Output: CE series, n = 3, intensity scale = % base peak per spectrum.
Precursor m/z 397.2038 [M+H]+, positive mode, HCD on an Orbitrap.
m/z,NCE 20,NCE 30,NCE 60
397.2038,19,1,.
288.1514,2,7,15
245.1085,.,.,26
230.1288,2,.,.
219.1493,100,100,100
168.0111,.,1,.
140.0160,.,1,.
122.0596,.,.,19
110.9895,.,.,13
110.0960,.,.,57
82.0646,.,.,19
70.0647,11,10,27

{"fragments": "245.1085 C14H14FN2O+; 219.1493 C13H19N2O+; 122.0596 C7H8NO+; 110.0960 C7H12N+; 82.0646 C5H8N+; 70.0647 C4H8N+", "formula": "C22H25FN4O2", "smiles": "c1cc2c(=O)n(CC3CCN(Cc4cc(C5CC5)on4)CC3)c(C)nc2cc1F"}
